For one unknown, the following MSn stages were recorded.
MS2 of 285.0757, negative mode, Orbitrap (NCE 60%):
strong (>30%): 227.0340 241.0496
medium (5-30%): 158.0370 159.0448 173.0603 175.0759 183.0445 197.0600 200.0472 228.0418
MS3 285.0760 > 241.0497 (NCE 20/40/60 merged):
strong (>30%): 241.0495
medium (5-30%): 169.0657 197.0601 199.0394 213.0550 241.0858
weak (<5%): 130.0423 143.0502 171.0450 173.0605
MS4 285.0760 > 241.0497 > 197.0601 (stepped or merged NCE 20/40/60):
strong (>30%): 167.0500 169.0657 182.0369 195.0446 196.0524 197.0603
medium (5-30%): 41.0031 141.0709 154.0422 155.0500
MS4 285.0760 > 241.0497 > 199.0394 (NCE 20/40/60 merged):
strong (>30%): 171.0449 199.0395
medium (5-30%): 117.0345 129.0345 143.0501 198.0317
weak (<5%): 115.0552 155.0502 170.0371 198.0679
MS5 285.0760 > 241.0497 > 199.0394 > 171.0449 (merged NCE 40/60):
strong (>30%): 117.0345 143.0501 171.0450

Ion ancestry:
C16H13O5- -(C2H4O)-> C14H9O4- -(CO2)-> C13H9O2-
C16H13O5- -(C2H4O)-> C14H9O4- -(C2H2O)-> C12H7O3- -(CO)-> C11H7O2-
Identify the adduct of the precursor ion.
[M-H]-
Which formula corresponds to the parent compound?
C16H14O5
Predicted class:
Neoflavonoids / Neoflavans
Which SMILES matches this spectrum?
c1cc(C2CC(=O)Oc3cc(O)cc(O)c32)ccc1OC
Compound:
(4R)-5,7-dihydroxy-4-(4-methoxyphenyl)-3,4-dihydro-2H-1-benzopyran-2-one
Which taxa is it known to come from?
Persicaria perfoliata
